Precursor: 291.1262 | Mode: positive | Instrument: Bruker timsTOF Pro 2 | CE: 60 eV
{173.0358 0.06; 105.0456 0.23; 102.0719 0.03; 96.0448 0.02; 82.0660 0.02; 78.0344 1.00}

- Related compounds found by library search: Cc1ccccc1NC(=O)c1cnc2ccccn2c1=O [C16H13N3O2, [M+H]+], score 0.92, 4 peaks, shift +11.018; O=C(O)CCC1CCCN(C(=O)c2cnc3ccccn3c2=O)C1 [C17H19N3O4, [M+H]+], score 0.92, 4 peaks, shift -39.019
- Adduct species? [M+H]+
- Anyone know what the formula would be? C14H15FN4O2
- Structure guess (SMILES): O=C(NCC1CC(F)CN1)c1cnc2ccccn2c1=O
